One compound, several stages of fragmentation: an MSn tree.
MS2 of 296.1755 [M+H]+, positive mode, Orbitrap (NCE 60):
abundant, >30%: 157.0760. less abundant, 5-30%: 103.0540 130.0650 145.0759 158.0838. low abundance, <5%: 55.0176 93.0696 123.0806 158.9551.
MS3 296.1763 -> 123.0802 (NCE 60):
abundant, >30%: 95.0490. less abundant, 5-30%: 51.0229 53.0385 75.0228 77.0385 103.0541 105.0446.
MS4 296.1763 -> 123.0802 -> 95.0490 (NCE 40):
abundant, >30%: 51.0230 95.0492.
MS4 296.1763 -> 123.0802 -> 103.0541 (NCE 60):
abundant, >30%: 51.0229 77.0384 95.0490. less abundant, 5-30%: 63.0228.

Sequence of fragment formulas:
C18H22N3O+ -(C10H11N3)-> C8H11O+ -(C2H4)-> C6H7O+
C18H22N3O+ -(C10H11N3)-> C8H11O+ -(H4O)-> C8H7+
Formula: C18H21N3O
Smiles: O=C(NCc1ccc(-c2cnc[nH]2)cc1)C1CC12CCCC2
